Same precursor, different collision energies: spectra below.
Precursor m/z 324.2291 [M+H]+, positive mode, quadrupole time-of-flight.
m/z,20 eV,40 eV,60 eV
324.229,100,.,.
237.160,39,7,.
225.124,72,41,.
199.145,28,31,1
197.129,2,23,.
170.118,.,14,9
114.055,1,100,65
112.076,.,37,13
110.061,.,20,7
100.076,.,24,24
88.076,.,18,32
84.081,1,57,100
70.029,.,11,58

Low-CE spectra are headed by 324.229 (C17H30N3O3+); high-CE spectra are headed by 84.081 (C5H10N+).
Formula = C17H29N3O3
Smiles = C(=O)(NCC1CCCC1)N1CCCC(C(=O)N2CCOCC2)C1
